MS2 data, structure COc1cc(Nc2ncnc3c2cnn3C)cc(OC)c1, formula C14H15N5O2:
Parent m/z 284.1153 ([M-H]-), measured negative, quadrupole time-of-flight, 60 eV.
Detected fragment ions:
strong (>30%): 183.0310 210.0422 211.0269 253.0606 [C12H7N5O2-]
medium (5-30%): 238.0374
weak (<5%): 117.0197 [C5HN4-] 225.0411
